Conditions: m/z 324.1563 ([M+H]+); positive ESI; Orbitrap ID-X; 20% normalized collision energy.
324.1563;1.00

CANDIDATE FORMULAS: C12H22FN3O6 (-0.7 ppm), C16H17N7O (-1.3 ppm), C14H27FNO2PS (+1.9 ppm), C18H20F3NO (-2.1 ppm); 17 CHNOPSFCl formulas within 5 ppm
FORMULA: C16H17N7O
PRECURSOR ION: C16H18N7O+
SMILES: c1ncnc(N2CCN(C(=O)c3ccc4nccn4n3)CC2)c1C
